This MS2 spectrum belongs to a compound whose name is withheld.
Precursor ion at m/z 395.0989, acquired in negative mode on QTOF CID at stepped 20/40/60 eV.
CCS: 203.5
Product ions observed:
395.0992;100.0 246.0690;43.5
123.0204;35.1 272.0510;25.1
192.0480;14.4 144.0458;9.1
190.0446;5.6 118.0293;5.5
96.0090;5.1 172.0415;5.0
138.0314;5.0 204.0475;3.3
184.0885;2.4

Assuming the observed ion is [M-H]-, M is 395.0989 + 1.0073 = 396.1062 Da.
Formula: C20H17FN4O2S, +1.4 ppm, RDBE 14 (one of 191 candidates at 10 ppm).
Assign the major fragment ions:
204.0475 C11H7FNO2-, loss of C9H9N3S
190.0446 C9H8N3S-, loss of C11H8FNO2
172.0415 C10H6NO2-, loss of C10H10FN3S
144.0458 C9H6NO-, loss of C11H10FN3OS
123.0204 C5H3N2O2-, loss of C15H13FN2S
118.0293 C7H4NO-, loss of C13H12FN3OS
96.0090 C4H2NO2-, loss of C16H14FN3S
Rough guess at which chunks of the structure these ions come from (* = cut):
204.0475 *C(=O)C1CC(=O)N(c2ccccc2F)C1
190.0446 *Nc1nnc(Cc2ccccc2)s1
123.0204 *NC(=O)C1CC(=O)N(*)C1
This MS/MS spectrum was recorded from O=C(Nc1nnc(Cc2ccccc2)s1)C1CC(=O)N(c2ccccc2F)C1, which has the formula C20H17FN4O2S.
